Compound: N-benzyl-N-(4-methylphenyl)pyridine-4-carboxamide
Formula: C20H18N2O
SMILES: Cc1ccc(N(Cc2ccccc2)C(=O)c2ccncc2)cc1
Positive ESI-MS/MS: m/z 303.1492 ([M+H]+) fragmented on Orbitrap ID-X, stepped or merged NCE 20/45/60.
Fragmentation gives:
"79.0414","93" C5H5N+ / "80.0493","10" C5H6N+ / "91.0541","2" C7H7+ / "184.0996","8" C12H12N2+ / "196.1122","7" C14H14N+ / "197.0711","5" C12H9N2O+ / "212.0946","8" C13H12N2O+ / "285.1391","5" C20H17N2+ / "303.1488","100" C20H19N2O+
